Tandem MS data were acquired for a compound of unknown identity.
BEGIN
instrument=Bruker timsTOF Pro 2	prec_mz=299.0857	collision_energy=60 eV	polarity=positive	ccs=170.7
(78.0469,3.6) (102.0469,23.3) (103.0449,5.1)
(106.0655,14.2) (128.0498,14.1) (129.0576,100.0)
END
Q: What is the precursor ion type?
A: [M+H]+
Q: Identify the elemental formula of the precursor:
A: C16H15N2O2S+
Q: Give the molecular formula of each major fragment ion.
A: 129.0576 C9H7N+; 128.0498 C9H6N+; 106.0655 C7H8N+
Q: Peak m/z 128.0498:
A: C9H6N+
Q: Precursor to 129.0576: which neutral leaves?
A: C7H8NO2S
Q: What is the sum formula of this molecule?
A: C16H14N2O2S
Q: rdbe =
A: 11
Q: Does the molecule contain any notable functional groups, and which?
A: aniline nitrogen, sulfonamide, benzene ring, pyridine
Q: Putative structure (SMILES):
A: Cc1ccccc1NS(=O)(=O)c1ccc2ncccc2c1
